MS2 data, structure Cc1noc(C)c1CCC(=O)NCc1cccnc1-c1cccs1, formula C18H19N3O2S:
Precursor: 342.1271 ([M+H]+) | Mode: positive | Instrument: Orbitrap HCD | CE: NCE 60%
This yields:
* 68.049	33 = C4H6N+
* 110.060	109 = C6H8NO+
* 130.065	251
* 141.057	39
* 147.026	89
* 162.037	42 = C9H8NS+
* 173.029	259 = C10H7NS+
* 174.037	1000 = C10H8NS+
